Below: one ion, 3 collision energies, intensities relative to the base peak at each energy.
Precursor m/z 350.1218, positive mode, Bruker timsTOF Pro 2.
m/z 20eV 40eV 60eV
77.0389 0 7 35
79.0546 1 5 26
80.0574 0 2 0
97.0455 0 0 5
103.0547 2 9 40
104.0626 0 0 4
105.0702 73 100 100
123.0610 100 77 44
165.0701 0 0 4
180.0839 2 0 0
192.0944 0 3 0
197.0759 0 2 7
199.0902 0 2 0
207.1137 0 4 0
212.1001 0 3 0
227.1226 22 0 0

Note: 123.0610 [C8H8F+] is the top peak at low CE, replaced by 105.0702 [C8H9+] once the energy is high.
What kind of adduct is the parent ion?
[M+H]+
Give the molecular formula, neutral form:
C18H20FNO3S
Proposed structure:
Cc1cccc(CS(=O)(=O)CC(=O)NCc2ccc(C)c(F)c2)c1
